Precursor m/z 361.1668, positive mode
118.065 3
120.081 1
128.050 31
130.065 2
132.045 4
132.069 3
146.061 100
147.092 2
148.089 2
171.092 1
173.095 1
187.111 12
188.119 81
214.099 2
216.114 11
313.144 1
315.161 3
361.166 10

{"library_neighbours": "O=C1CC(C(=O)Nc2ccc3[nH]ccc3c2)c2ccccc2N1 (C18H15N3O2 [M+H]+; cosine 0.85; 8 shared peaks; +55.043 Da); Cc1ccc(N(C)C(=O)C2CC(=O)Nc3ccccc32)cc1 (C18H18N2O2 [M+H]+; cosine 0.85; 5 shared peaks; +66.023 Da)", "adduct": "[M+H]+", "neutral_mass": "360.1586", "formula": "C21H20N4O2", "fragments": "216.114 C12H14N3O+; 188.119 C11H14N3+; 146.061 C9H8NO+; 132.045 C8H6NO+; 128.050 C9H6N+", "smiles": "Cc1cc(C)n(-c2cccc(NC(=O)C3CC(=O)Nc4ccccc43)c2)n1", "instrument": "Bruker timsTOF Pro 2", "collision_energy": "40 eV", "ccs": "184.7"}
